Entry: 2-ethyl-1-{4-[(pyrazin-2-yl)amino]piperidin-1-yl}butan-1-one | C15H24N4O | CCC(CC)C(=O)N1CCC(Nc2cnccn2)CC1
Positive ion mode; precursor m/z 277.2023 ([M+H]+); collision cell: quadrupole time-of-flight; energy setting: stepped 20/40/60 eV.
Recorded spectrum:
+++ (>30%) at m/z 84.082 [C5H10N+] 179.130 [C9H15N4+].
++ (5-30%) at m/z 71.087 [C5H11+] 96.056 [C4H6N3+] 277.203 [C15H25N4O+].
+ (<5%) at m/z 98.072 99.082 [C6H11O+] 182.155 [C11H20NO+].
CCS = 168.3
